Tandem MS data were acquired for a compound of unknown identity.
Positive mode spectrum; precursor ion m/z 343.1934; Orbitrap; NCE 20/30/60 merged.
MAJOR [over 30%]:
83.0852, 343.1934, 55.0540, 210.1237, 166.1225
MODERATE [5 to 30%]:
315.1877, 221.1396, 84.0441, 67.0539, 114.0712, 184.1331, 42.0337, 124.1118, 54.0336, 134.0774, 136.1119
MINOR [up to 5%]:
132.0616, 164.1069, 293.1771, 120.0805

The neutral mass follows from [M+H]+ as 343.1934 - 1.0073 = 342.1861 Da.
Within 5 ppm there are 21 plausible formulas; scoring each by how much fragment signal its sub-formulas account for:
C16H24F2N4O2 -1.8 ppm, 100%
C17H28FN2O2P -3.3 ppm, 81%
C11H22N10O3 -4.4 ppm, 93%
Since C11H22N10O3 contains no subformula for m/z 114.0712, and C16H24F2N4O2 yields C6H9FN+, the latter is preferred.
Preferred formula C16H24F2N4O2 -- -1.8 ppm, RDBE 6, strongest fragment support.
So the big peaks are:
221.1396 C11H17N4O+, loss of C5H8F2O
134.0774 C6H10F2N+, loss of C10H15N3O2
114.0712 C6H9FN+, loss of C10H16FN3O2
84.0441 C4H6NO+, loss of C12H19F2N3O
83.0852 C6H11+, loss of C10H14F2N4O2
67.0539 C5H7+, loss of C11H18F2N4O2
55.0540 C4H7+, loss of C12H18F2N4O2
54.0336 C3H4N+, loss of C13H21F2N3O2
42.0337 C2H4N+, loss of C14H21F2N3O2
Parts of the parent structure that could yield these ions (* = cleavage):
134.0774 *CC1CN(*)CCC1(F)F
83.0852 *CC1CCCC1
67.0539 *C1CCCC1
55.0540 *CCCC*
Output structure C(O)C1CN(C(=O)c2nnn(CC3CCCC3)c2C)CCC1(F)F, formula C16H24F2N4O2.
